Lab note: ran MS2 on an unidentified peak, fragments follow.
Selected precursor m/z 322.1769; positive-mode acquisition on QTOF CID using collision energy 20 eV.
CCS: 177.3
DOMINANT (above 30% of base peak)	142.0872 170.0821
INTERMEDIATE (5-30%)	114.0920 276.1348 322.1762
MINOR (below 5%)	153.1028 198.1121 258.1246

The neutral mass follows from [M+H]+ as 322.1769 - 1.0073 = 321.1696 Da.
25 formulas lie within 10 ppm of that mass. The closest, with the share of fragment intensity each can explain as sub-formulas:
C9H23N9O2S +0.3 ppm, 100%
C13H24FN3O5 -1.2 ppm, 99%
C16H23N3O4 +2.4 ppm, 99%
C11H24ClN7O2 +5.1 ppm, 99%
C10H24N7O3P +5.6 ppm, 100%
Result: C16H23N3O4 (+2.4 ppm, RDBE 7). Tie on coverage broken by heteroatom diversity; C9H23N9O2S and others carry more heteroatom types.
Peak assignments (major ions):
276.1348 C14H18N3O3+, loss of ethanol (C2H6O)
170.0821 C8H12NO3+, loss of C8H12N2O
153.1028 C8H13N2O+, loss of C8H11NO3
142.0872 C7H12NO2+, loss of C9H12N2O2
114.0920 C6H12NO+, loss of C10H12N2O3
Substructures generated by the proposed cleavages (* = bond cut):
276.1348 *c1ncc(C)cc1NC(=O)CN1CCCCC(O)C1=O
170.0821 *C(=O)CN1CCCCC(O)C1=O
153.1028 *Nc1cc(C)cnc1OCC
142.0872 *CN1CCCCC(O)C1=O
These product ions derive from CCOc1ncc(C)cc1NC(=O)CN1CCCCC(O)C1=O, molecular formula C16H23N3O4.
Can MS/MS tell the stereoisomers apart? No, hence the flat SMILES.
